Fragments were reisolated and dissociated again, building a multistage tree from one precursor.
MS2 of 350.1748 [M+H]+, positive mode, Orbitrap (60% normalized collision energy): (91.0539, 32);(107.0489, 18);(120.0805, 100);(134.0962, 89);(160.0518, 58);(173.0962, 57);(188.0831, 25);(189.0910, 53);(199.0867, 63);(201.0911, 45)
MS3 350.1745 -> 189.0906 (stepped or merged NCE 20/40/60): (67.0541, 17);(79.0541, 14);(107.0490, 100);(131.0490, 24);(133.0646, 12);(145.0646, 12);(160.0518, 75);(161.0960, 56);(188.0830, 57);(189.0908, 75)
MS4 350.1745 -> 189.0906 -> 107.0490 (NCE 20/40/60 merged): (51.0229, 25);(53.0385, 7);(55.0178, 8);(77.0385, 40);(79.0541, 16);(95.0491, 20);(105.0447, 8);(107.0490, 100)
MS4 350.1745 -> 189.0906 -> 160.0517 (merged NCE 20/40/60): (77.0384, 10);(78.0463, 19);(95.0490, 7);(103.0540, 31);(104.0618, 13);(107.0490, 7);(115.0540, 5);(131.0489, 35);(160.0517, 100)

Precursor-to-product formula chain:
C22H24NO3+ -(C10H11NO)-> C12H13O2+ -(C2H5)-> C10H8O2+
formula: C22H23NO3
smiles: C1CCc2oc3ccc(OCC(=O)Nc4cc(C)ccc4C)cc3c2C1
